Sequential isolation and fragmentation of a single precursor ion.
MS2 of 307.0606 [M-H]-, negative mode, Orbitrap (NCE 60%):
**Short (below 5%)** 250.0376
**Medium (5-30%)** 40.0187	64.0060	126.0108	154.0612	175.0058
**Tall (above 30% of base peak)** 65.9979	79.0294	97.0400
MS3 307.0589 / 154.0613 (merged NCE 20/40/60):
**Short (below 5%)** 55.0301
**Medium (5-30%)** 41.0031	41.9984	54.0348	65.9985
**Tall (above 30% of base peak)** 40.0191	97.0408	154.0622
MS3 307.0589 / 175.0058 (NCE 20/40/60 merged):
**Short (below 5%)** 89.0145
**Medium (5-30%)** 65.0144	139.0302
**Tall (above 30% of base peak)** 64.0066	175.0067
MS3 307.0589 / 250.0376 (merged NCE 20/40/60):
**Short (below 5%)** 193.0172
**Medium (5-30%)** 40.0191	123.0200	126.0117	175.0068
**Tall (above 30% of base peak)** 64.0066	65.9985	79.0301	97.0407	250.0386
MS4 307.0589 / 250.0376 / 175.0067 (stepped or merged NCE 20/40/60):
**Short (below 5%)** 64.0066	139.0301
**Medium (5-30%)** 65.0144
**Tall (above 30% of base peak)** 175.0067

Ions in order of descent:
C13H12ClN4O3-, minus C7H4ClNO gives C6H8N3O2-
C13H12ClN4O3-, minus C2H3NO gives C11H9ClN3O2-
FORMULA: C13H13ClN4O3
SMILES: Cn1c(NC(=O)Nc2cccc(Cl)c2)cc(=O)n(C)c1=O
